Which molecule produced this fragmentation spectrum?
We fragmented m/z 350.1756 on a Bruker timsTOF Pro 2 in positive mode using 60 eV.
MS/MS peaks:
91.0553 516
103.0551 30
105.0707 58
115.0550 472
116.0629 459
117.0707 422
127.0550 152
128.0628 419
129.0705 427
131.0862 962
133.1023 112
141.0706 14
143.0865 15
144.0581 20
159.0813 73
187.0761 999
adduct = [M+H]+
precursor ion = C22H24NO3+
diagnostic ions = 91.0553 = benzyl/tropylium
formula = C22H23NO3
rdbe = 12
smiles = c1cccc2c1CC(CO)(NC(=O)c1oc3c(C)ccc(C)c3c1C)C2
